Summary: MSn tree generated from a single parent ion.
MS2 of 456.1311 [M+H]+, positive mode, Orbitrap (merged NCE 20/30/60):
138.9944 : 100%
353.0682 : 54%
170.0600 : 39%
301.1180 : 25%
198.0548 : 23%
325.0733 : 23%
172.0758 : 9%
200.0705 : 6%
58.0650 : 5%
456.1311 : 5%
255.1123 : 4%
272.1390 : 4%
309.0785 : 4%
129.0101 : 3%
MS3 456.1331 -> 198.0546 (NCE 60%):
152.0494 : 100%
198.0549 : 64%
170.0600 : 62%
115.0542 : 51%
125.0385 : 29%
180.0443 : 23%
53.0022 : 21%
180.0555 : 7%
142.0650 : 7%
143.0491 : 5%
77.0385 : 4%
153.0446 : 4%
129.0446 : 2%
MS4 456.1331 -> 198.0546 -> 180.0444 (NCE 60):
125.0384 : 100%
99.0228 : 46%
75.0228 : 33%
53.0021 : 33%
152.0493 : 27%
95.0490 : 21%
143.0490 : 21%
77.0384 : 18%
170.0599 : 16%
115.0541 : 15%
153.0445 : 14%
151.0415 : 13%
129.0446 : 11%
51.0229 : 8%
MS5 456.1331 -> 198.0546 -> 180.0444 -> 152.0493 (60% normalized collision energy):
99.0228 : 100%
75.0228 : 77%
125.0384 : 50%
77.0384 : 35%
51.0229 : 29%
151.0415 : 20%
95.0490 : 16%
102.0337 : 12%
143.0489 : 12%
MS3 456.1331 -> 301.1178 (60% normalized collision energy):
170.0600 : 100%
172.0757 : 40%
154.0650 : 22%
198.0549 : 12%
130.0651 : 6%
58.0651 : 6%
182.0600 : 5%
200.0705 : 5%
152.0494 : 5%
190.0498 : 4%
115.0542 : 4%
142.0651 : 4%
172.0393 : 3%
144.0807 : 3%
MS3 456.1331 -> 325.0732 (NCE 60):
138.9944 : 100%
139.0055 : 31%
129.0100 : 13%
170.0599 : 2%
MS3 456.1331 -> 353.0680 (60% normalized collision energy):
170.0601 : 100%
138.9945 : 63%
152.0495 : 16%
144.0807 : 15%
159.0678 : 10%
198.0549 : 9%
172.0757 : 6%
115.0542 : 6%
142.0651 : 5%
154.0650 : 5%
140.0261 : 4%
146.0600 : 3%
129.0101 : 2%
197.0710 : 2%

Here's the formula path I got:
C23H23ClN3O5+ -(C11H15ClN2O3)-> C12H8NO2+ -(H2O)-> C12H6NO+ -(CO)-> C11H6N+
C23H23ClN3O5+ -(C7H6ClNO)-> C16H17N2O4+
C23H23ClN3O5+ -(C5H9NO3)-> C18H14ClN2O2+
C23H23ClN3O5+ -(C4H9NO2)-> C19H14ClN2O3+
Question: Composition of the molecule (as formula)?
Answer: C23H22ClN3O5
Question: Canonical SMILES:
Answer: CCC(NC(=O)C(Cc1cc(=O)[nH]c2ccccc12)NC(=O)c1ccc(Cl)cc1)C(=O)O
